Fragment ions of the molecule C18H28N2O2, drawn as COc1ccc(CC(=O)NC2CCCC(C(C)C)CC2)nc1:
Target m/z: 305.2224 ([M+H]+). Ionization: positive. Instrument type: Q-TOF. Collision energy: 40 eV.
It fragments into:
(83.0861 3) <C6H11+>,(92.0499 28) <C6H6N+>,(109.0526 8) <C6H7NO+>,(123.0682 4) <C7H9NO+>,(124.0762 100) <C7H10NO+>,(150.0552 44) <C8H8NO2+>,(305.2229 6) <C18H29N2O2+>
Collision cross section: 188.3
